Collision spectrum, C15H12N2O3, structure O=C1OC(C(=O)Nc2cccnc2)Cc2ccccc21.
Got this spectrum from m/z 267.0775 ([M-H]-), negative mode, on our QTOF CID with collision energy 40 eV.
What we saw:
MZ: [77.039, 93.047, 103.056, 117.047, 119.025, 145.043, 223.089]
y: [0.04, 1.00, 0.04, 0.17, 0.06, 0.09, 0.06]
annotation: ["C6H5-", "C5H5N2-", "C8H7-", "C7H5N2-", "C6H3N2O-", "C8H5N2O-", "C14H11N2O-"]
